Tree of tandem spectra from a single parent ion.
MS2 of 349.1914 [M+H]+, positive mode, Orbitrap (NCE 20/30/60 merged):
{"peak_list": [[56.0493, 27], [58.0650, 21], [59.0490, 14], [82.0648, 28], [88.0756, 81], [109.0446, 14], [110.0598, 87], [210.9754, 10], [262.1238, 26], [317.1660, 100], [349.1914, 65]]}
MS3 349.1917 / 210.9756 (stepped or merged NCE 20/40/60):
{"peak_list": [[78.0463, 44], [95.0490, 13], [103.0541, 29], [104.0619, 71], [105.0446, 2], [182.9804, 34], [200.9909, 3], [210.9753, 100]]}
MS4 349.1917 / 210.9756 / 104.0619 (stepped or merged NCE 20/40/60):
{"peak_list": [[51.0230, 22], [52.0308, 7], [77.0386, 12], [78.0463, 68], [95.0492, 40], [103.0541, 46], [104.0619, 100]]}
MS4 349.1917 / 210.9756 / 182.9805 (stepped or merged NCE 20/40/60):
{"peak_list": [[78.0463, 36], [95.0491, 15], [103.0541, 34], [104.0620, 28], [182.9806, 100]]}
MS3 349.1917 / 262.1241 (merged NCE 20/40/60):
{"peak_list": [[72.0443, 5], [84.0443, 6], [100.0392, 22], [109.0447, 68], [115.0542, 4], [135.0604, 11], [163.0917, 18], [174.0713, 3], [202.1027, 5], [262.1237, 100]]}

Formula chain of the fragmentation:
C19H26FN2O3+, minus C4H9NO gives C15H17FNO2+
1. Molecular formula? C19H25FN2O3
2. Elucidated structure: COCCN1CC(C(=O)N2CCCC2Cc2cccc(F)c2)CC1=O
